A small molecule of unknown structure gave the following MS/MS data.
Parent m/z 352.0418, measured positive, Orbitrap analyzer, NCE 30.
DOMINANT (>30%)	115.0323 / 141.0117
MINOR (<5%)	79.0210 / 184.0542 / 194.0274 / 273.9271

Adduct [M+H]+ -> M = 352.0418 - 1.0073 = 351.0345 Da
Q: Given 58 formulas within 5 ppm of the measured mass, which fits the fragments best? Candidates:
C14H13N3O4S2 -0.6 ppm, 99%
C8H12F3N3O7S -0.8 ppm, 99%
C9H14ClN7O2S2 +1.8 ppm, 99%
Fragment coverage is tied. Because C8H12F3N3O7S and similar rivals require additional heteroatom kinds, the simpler C14H13N3O4S2 is chosen (-0.6 ppm; RDBE 10).
Assign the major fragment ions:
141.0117 C5H5N2OS+, loss of C9H9NO3S
115.0323 C4H7N2S+, loss of C10H7NO4S
Substructure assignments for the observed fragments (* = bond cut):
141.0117 *C(=O)Nc1ncc(C)s1
115.0323 *Nc1ncc(C)s1
State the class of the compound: Organoheterocyclic compounds / Benzothiazines
Name: meloxicam; Formula: C14H13N3O4S2; SMILES: Cc1cnc(NC(=O)C2=C(O)c3ccccc3S(=O)(=O)N2C)s1
